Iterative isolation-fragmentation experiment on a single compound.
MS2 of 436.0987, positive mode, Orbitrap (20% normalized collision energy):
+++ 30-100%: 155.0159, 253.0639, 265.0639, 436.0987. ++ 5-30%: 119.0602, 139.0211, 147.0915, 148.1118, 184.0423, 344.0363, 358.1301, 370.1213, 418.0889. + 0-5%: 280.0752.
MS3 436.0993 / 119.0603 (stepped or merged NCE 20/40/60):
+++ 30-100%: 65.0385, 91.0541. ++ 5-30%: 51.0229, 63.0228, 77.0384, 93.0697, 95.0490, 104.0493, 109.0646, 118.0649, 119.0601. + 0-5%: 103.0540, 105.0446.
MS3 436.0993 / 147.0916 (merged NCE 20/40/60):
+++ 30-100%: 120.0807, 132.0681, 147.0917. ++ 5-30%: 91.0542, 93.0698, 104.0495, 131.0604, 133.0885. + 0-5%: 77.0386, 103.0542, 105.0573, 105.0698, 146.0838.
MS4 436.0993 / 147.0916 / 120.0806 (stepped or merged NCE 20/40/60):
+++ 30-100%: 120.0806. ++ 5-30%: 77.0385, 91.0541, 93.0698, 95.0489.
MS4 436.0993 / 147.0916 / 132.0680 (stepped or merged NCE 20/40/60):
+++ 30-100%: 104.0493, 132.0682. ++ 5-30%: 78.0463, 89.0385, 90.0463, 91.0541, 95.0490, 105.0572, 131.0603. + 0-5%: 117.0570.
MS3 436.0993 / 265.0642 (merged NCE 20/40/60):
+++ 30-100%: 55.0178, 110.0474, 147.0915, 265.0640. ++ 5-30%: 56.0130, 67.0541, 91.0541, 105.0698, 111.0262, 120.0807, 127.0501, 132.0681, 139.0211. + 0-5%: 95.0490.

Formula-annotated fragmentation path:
C19H22N3O5S2+, minus C7H9NO2S gives C12H13N2O3S+
{"adduct": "[M+H]+", "formula": "C19H21N3O5S2", "smiles": "Cc1ccc(S(=O)(=O)Cc2noc(CCNS(=O)(=O)c3ccc(C)cc3)n2)cc1", "name": "4-METHYL-N-(2-{3-[(4-METHYLBENZENESULFONYL)METHYL]-1,2,4-OXADIAZOL-5-YL}ETHYL)BENZENE-1-SULFONAMIDE"}
